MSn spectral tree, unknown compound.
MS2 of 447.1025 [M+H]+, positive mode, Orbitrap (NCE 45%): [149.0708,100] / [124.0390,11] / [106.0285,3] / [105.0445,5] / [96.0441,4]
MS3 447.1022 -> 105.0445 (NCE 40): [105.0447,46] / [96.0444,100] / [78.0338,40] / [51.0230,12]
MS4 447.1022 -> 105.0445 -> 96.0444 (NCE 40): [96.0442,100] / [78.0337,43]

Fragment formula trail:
C20H24BrN4O3+ -(C14H19BrN2O3)-> C6H5N2+
1. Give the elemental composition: C20H23BrN4O3
2. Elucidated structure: O=C(NCCN1CCN(C(=O)COc2ccc(Br)cc2)CC1)c1ccccn1
3. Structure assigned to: N-(2-{4-[(4-bromophenoxy)acetyl]piperazin-1-yl}ethyl)pyridine-2-carboxamide
